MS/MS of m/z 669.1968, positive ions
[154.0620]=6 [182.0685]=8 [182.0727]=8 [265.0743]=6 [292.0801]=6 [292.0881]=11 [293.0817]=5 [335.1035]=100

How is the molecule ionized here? [2M+H]+. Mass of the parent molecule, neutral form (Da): 334.0945. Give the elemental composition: C14H15ClN6O2. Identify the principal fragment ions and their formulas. 265.0743 C13H14ClN2O2+, 182.0727 C10H13ClN+. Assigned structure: CC(NC(=O)Cn1cnnn1)C(=O)N1CCc2ccc(Cl)cc21. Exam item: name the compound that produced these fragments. N-[(2R)-1-(6-chloro-2,3-dihydro-1H-indol-1-yl)-1-oxopropan-2-yl]-2-(1H-1,2,3,4-tetrazol-1-yl)acetamide. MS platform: Bruker timsTOF Pro 2. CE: 20 eV. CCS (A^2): 231.0.
